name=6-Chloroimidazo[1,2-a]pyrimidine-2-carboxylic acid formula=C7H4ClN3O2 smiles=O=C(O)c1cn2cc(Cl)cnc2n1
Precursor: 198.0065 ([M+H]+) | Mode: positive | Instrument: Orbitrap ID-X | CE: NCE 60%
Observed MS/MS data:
tall (>30%): [72.984 82.028 90.010 97.979 115.005 124.990 131.000 152.001 [C6H3ClN3+] 154.016 [C6H5ClN3+] 170.011 [C6H5ClN3O+] 198.006 [C7H5ClN3O2+]]
medium (5-30%): [85.979 99.995 107.024 117.032 [C6H3N3+] 143.000]
